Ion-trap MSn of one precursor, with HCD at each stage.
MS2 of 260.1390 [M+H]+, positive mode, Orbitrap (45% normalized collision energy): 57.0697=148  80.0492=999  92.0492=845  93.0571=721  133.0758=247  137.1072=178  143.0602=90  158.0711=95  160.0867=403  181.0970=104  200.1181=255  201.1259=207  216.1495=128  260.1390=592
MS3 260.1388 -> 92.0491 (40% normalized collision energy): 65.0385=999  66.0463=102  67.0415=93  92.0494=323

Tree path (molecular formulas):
C14H18N3O2+ -(C8H12N2O2)-> C6H6N+
Give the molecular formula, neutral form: C14H17N3O2. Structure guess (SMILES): CC(C)(C)c1cc(C(=O)O)nn1Cc1cccnc1.
